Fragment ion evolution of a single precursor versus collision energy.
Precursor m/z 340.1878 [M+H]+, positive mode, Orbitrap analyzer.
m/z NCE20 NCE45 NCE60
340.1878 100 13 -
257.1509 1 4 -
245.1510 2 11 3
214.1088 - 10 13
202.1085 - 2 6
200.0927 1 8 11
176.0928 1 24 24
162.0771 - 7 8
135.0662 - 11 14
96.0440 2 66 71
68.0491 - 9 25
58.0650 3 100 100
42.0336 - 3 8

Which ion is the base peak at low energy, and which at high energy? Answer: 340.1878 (C17H22N7O+) and 58.0650 (C3H8N+), respectively.
Exercise: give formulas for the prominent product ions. 245.1510 C12H17N6+, 214.1088 C11H12N5+, 200.0927 C10H10N5+, 176.0928 C8H10N5+, 135.0662 C6H7N4+, 96.0440 C5H6NO+, 68.0491 C4H6N+, 58.0650 C3H8N+. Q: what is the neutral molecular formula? C17H21N7O. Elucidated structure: Cc1cc(CN2CC3CN(c4ncnc5c4ncn5C)CC3C2)on1.
